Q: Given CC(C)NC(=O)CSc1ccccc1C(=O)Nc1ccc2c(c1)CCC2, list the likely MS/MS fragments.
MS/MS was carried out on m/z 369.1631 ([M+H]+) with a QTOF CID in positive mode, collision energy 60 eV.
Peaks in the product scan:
72.0806   10,
109.0109   22,
134.0061   8,
135.9980   12,
137.0059   30,
146.0968   11,
152.0170   100,
194.0638   7
Collision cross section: 196.7
